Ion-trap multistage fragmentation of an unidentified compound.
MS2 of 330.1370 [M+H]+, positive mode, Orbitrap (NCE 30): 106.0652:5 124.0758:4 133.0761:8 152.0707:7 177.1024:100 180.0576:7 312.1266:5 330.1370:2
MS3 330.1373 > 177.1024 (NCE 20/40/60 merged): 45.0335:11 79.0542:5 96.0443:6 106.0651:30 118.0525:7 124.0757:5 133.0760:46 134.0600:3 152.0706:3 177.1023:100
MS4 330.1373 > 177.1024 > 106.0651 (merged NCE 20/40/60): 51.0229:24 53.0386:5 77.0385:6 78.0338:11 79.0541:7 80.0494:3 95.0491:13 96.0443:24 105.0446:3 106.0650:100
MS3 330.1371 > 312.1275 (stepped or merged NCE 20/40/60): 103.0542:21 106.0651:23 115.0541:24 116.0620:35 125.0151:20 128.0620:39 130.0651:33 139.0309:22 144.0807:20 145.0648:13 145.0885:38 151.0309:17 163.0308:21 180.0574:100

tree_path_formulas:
C18H21ClN3O+ -(C8H8ClN)-> C10H13N2O+ -(C3H5NO)-> C7H8N+
C18H21ClN3O+ -(H2O)-> C18H19ClN3+
FORMULA	C18H20ClN3O
SMILES	CCc1cccnc1C(=O)N1CCNCC1c1cccc(Cl)c1
